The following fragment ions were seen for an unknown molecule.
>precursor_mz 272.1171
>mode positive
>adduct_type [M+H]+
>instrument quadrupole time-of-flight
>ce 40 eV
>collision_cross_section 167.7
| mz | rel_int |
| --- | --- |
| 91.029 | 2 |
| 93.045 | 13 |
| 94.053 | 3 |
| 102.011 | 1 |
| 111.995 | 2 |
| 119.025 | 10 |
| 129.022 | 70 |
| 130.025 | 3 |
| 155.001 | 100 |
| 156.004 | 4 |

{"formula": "C12H18ClN3O2", "smiles": "c1ncc(NC(=O)NC(CO)C(C)(C)C)cc1Cl"}
